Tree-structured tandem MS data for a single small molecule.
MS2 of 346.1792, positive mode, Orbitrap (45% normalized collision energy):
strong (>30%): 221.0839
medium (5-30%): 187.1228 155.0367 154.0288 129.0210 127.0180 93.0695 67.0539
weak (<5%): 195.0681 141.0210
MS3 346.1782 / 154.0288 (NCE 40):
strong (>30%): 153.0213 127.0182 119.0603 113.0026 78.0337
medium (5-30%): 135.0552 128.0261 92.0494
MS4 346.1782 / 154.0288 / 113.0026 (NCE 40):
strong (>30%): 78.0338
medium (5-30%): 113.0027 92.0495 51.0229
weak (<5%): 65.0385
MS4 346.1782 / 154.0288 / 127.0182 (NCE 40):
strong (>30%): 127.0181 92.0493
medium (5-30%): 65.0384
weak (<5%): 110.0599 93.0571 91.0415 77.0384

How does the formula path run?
C18H25ClN5+, minus C11H18N3 gives C7H7ClN2+, minus C2H3N gives C5H4ClN+
C18H25ClN5+, minus C11H18N3 gives C7H7ClN2+, minus CHN gives C6H6ClN+
adduct: [M+H]+
formula: C18H24ClN5
smiles: CC(C)(C)c1cn(C2CC3CCC(C2)N3c2ccncc2Cl)nn1
